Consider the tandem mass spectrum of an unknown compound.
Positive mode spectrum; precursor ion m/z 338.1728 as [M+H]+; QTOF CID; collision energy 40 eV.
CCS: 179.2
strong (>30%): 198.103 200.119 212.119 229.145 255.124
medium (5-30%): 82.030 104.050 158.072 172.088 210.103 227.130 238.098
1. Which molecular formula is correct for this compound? C17H19N7O
2. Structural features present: amide; benzene ring; piperidine
3. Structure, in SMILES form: Cn1nncc1C(=O)N1CCCC(c2nc(-c3ccccc3)n[nH]2)C1
